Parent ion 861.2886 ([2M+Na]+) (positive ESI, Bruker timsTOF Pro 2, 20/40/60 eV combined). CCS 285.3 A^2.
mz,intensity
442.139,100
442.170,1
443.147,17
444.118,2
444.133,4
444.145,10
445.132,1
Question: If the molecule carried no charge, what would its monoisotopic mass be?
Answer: 419.1490
Question: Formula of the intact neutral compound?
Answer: C18H24F3N3O3S
Question: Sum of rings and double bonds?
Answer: 7
